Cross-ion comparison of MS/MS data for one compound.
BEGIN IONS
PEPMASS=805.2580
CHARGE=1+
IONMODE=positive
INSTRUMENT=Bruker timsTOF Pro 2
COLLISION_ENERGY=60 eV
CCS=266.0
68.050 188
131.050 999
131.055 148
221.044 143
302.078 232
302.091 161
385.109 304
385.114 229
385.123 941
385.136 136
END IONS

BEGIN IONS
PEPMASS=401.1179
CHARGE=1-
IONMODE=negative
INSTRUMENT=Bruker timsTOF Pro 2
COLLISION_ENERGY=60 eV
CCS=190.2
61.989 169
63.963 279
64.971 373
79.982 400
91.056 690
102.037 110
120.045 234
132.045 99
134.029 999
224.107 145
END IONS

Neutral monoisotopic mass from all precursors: 402.1254 from 805.2580 as [2M+H]+; 402.1252 from 401.1179 as [M-H]-.
Q: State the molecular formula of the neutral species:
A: C20H22N2O5S
Q: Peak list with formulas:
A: from the [M-H]- precursor, 134.029 C4H8NO2S-, 91.056 C7H7-, 79.982 H2NO2S-, 64.971 HO2S-, 63.963 O2S-
Q: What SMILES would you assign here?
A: O=C(O)c1ccc(CCNC(=O)c2cccc(S(=O)(=O)N3CCCC3)c2)cc1
